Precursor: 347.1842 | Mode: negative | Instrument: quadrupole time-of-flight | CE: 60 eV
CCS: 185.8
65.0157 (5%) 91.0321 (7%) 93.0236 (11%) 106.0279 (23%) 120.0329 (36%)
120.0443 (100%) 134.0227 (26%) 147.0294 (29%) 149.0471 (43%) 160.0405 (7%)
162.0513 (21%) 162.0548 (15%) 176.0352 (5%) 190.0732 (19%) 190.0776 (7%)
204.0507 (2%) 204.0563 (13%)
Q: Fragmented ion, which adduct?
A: [M-H]-
Q: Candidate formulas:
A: C16H24N6O3 (+1.4 ppm), C13H25FN6O4 (-1.9 ppm), C14H26F2N6S (+2.0 ppm), C15H28F4O4 (-2.6 ppm), C11H24F4N6O2 (+5.1 ppm); 36 CHNOPSFCl formulas within 10 ppm
Q: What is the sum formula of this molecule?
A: C16H24N6O3
Q: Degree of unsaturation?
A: 8
Q: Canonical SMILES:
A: N1(CCN(C)C(=O)c2n[nH]c3c(=O)n(C)cnc23)CC(C)OC(C)C1
